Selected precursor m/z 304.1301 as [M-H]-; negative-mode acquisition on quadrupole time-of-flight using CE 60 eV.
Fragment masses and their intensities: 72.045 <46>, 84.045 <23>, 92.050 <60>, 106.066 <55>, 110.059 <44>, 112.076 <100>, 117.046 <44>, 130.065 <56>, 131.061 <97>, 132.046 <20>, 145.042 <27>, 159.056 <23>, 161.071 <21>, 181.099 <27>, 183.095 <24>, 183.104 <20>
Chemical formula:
C15H19N3O4
SMILES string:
CNC(=O)C1CCC(C(=O)O)N(C(=O)c2ncccc2C)C1
